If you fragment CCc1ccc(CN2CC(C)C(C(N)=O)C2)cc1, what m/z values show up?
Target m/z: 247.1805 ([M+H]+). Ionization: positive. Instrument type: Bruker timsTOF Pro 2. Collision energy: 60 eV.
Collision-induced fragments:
| mass/charge | norm. int. | annotation |
| ---: | ---: | ---: |
| 77.0397 | 0.26 | C6H5+ |
| 78.0472 | 0.15 | C6H6+ |
| 79.0548 | 0.08 | C6H7+ |
| 91.0552 | 1.00 | C7H7+ |
| 93.0710 | 0.04 | C7H9+ |
| 102.0469 | 0.02 | C8H6+ |
| 103.0550 | 0.38 | C8H7+ |
| 104.0629 | 0.55 | C8H8+ |
| 115.0548 | 0.14 | C9H7+ |
| 117.0710 | 0.23 | C9H9+ |
| 119.0863 | 0.19 | C9H11+ |
Collision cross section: 161.1
